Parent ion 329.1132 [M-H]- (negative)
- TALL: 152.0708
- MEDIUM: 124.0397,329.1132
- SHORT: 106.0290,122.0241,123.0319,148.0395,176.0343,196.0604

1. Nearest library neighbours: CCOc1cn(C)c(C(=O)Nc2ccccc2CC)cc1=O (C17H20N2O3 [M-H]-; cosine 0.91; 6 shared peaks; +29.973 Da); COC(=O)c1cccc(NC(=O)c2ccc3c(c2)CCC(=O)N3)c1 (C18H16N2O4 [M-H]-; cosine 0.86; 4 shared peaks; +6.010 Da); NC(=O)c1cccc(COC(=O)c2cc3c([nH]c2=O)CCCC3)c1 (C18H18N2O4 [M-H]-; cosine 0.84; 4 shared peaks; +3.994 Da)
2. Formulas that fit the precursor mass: C12H19ClN6O3 (-0.7 ppm), C20H23ClS (-1.3 ppm), C16H21F2O3P (+2.5 ppm), C17H18N2O5 (-3.3 ppm); 31 CHNOPSFCl formulas within 5 ppm
3. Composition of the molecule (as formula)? C17H18N2O5
4. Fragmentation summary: 176.0343 C9H6NO3-, 152.0708 C8H10NO2-, 148.0395 C8H6NO2-, 124.0397 C6H6NO2-
5. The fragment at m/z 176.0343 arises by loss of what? C8H11NO2
6. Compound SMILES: CCOc1cn(C)c(C(=O)NCc2ccc3c(c2)OCO3)cc1=O
7. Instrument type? Orbitrap ID-X
8. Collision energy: 20% (normalized)
